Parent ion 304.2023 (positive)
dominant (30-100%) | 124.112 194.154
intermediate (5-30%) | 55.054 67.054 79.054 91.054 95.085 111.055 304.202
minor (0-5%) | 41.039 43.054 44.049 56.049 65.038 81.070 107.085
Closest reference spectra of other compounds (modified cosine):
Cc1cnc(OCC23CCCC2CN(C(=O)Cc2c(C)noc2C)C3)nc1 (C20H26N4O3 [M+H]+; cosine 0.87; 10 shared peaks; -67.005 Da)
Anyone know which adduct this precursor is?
[M+H]+
What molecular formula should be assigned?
C17H25N3O2
What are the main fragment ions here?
194.154 C12H20NO+; 124.112 C8H14N+; 111.055 C5H7N2O+
Contained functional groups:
amide, pyrrolidine, pyrimidine
What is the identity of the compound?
1-(3a-{[(5-methylpyrimidin-2-yl)oxy]methyl}-octahydrocyclopenta[c]pyrrol-2-yl)-2-methylpropan-1-one
Translate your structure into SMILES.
Cc1cnc(OCC23CCCC2CN(C(=O)C(C)C)C3)nc1
MS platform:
Orbitrap ID-X, MSn scans merged into one pseudo-MS2
Which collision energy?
merged NCE 20/30/40/60
